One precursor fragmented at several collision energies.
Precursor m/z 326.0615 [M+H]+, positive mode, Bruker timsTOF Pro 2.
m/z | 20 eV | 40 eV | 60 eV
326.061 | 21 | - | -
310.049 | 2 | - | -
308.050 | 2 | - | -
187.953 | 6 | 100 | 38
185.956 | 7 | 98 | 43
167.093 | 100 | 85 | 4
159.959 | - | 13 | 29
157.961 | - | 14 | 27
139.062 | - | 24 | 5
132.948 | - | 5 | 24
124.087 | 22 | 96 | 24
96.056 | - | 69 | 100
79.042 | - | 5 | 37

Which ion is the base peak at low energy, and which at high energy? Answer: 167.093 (C7H11N4O+) and 96.056 (C4H6N3+), respectively.
- What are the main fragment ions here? 185.956 C6H5BrNO+; 167.093 C7H11N4O+; 157.961 C5H5BrN+; 139.062 C5H7N4O+; 124.087 C6H10N3+; 96.056 C4H6N3+; 79.042 C5H5N+
- Molecular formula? C12H16BrN5O
- What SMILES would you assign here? CCn1cnnc1CCNC(=O)c1cc(Br)cn1C
